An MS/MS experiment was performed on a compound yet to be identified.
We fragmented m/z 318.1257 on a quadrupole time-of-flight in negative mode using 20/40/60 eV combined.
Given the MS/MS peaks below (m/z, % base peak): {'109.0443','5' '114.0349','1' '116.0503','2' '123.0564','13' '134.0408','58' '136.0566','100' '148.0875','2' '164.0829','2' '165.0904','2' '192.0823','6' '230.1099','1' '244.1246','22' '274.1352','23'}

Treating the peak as [M-H]- leaves a neutral of 318.1257 + 1.0073 = 319.1330 Da.
Mass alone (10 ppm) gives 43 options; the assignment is C16H18FN3O3, error -0.8 ppm, RDBE 9.
Peak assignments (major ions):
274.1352 C15H17FN3O-, loss of carbon dioxide (CO2)
244.1246 C14H15FN3-, loss of C2H2O3
136.0566 C8H7FN-, loss of C8H10N2O3
134.0408 C8H5FN-, loss of C8H12N2O3
123.0564 C6H7N2O-, loss of C10H10FNO2
109.0443 C7H6F-, loss of C9H11N3O3
Compound: 2-(4-fluorophenyl)-2-[2-(1-methyl-1H-pyrazol-4-yl)morpholin-4-yl]acetic acid. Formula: C16H18FN3O3. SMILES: Cn1cc(C2CN(C(C(=O)O)c3ccc(F)cc3)CCO2)cn1.
